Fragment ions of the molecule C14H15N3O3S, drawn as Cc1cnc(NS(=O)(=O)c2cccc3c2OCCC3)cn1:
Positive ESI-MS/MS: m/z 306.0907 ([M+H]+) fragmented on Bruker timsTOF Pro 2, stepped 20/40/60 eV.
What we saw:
high (over 30%): 197.0275 [C9H9O3S+]; 306.0917 [C14H16N3O3S+]; 105.0347 [C7H5O+]; 105.0710 [C8H9+]
mid (5 to 30%): 149.0609; 77.0398 [C6H5+]; 103.0555 [C8H7+]; 79.0554 [C6H7+]; 133.0654 [C9H9O+]; 172.0763; 121.0660 [C8H9O+]; 82.0532
CCS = 167.2
